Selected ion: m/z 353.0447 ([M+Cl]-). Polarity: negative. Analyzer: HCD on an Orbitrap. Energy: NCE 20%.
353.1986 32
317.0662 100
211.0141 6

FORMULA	C15H12F2N4S
FRAGMENTS	211.0141 C9H5F2N2S-
